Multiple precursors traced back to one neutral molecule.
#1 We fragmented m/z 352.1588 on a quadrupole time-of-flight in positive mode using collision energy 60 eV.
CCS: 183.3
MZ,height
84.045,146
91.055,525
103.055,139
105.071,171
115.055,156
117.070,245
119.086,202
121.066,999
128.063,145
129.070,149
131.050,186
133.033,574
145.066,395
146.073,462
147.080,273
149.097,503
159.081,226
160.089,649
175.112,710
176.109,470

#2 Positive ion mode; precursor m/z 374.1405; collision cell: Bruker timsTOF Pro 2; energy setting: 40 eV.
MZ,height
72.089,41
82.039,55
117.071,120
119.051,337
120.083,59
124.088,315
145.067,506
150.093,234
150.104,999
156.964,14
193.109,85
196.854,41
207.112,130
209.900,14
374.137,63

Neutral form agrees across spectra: 351.1515 from 352.1588 as [M+H]+, 351.1513 from 374.1405 as [M+Na]+.
{"formula": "C18H25NO4S", "fragments": "from the [M+H]+ precursor, 175.112 C12H15O+; 160.089 C11H12O+; 133.033 C5H9O2S+; 121.066 C8H9O+; 91.055 C7H7+", "smiles": "COc1ccc2c(c1)CC(C)N(C(=O)CC1CCS(=O)(=O)C1)C2C"}
